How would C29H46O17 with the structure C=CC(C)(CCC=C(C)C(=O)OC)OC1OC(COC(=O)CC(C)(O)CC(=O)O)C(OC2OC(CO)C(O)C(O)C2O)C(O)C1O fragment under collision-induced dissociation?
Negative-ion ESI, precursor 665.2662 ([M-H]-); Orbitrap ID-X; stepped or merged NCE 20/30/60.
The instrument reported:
mz,intensity,formula
57.0342,47,C3H5O-
59.0135,100,C2H3O2-
71.0135,66,C3H3O2-
73.0292,23,C3H5O2-
83.0136,12,C4H3O2-
85.0293,39,C4H5O2-
87.0086,12,C3H3O3-
89.0242,37,C3H5O3-
95.0499,21,C6H7O-
99.0448,39,C5H7O2-
101.0241,92,C4H5O3-
113.0241,35,C5H5O3-
119.0348,20,C4H7O4-
125.0242,40,C6H5O3-
143.0347,38,C6H7O4-
161.0451,88,C6H9O5-
179.0557,41,C6H11O6-
197.1168,12,
263.0750,12,
521.2233,17,C23H37O13-
